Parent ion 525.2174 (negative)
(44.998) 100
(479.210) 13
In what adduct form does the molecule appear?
[M+HCOO]-
Which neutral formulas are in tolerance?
C26H32N4O3S (-0.7 ppm), C19H35ClFN6O3P (+2.3 ppm), C19H34F5N2O4P (+3.3 ppm), C16H39ClFN6O3PS (-4.7 ppm); 118 CHNOPSFCl formulas within 5 ppm
Predicted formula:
C26H32N4O3S
Assign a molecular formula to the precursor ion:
C27H33N4O5S-
Fragment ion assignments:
479.210 C26H31N4O3S-
Resolved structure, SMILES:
COc1cc(CNC(=O)C2CCN(c3nc(C4CCC4)nc4csc(C)c34)CC2)cc(OC)c1
What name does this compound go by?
1-{2-CYCLOBUTYL-5-METHYLTHIENO[3,4-D]PYRIMIDIN-4-YL}-N-[(3,5-DIMETHOXYPHENYL)METHYL]PIPERIDINE-4-CARBOXAMIDE
Instrument:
Orbitrap ID-X
Which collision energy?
NCE 15
